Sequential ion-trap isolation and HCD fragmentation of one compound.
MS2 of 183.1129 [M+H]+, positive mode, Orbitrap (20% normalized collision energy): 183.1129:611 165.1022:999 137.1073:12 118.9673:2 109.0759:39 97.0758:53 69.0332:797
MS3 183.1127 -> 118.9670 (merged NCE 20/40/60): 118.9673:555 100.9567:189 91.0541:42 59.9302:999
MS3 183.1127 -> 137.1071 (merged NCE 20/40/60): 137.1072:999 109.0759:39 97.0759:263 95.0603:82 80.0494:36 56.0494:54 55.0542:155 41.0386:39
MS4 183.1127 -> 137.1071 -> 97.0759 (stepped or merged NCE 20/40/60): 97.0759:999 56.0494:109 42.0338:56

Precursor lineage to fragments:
C9H15N2O2+ -(CH2O2)-> C8H13N2+ -(C3H4)-> C5H9N2+
Q: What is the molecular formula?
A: C9H14N2O2
Q: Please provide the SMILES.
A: Cc1cc(C)n(CC(C)C(=O)O)n1
